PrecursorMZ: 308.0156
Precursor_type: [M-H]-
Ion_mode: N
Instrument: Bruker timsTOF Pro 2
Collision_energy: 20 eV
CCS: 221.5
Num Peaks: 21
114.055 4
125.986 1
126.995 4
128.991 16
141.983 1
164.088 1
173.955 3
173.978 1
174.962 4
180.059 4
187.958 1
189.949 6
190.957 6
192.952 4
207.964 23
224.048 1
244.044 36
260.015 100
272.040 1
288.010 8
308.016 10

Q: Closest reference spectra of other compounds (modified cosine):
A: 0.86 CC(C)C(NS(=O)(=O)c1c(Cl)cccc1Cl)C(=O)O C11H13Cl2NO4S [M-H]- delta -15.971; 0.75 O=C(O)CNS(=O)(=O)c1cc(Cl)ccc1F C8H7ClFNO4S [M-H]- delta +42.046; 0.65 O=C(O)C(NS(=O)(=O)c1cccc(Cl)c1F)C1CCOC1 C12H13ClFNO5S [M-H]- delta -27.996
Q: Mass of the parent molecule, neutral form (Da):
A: 309.0238
Q: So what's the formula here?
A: C11H13ClFNO4S
Q: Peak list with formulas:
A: 260.015 C10H11ClNO3S-; 244.044 C10H11FNO3S-; 207.964 C6H4ClFNO2S-
Q: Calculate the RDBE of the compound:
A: 5
Q: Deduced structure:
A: CC(C)C(NS(=O)(=O)c1c(F)cccc1Cl)C(=O)O
